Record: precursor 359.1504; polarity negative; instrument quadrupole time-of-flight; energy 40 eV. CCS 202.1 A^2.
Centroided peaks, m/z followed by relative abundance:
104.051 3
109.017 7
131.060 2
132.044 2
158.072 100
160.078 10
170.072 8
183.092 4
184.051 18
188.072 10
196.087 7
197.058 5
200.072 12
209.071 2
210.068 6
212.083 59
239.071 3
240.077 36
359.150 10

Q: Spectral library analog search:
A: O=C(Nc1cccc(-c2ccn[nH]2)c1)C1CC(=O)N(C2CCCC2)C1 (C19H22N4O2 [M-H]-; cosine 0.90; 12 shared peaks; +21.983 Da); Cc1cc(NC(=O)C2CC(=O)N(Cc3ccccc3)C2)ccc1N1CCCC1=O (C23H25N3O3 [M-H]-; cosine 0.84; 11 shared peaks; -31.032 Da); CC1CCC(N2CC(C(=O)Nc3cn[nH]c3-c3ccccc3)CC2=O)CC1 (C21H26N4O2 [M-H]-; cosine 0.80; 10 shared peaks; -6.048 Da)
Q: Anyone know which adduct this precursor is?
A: [M-H]-
Q: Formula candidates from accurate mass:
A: C21H20N4O2 (-2.6 ppm), C13H22ClFN8O (-3.4 ppm), C13H29FN2O4S2 (+6.7 ppm), C15H22F2N4O4 (-9.0 ppm); 76 CHNOPSFCl formulas within 10 ppm
Q: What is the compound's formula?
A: C21H20N4O2
Q: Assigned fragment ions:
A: 240.077 C13H10N3O2-, 212.083 C12H10N3O-, 200.072 C12H10NO2-, 188.072 C11H10NO2-, 184.051 C10H6N3O-, 170.072 C10H8N3-, 160.078 C10H10NO-, 158.072 C9H8N3-
Q: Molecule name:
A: 1-benzyl-N-[3-(1H-imidazol-2-yl)phenyl]-5-oxopyrrolidine-3-carboxamide
Q: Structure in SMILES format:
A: O=C(Nc1cccc(-c2ncc[nH]2)c1)C1CC(=O)N(Cc2ccccc2)C1
